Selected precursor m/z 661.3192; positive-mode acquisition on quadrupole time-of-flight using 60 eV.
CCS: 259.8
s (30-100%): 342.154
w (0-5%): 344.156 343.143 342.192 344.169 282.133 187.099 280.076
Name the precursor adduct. [2M+Na]+. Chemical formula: C15H21N5O3. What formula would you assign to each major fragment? 342.154 C15H21N5NaO3+. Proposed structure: COC(=O)C(C)(C)NC(=O)c1cc(-c2c(C)nn(C)c2C)n[nH]1.
